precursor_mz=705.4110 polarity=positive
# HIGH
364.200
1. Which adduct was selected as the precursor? [2M+Na]+
2. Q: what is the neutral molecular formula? C20H27N3O2
3. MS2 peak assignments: 364.200 C20H27N3NaO2+
4. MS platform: Bruker timsTOF Pro 2
5. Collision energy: 20 eV
6. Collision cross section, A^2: 247.7
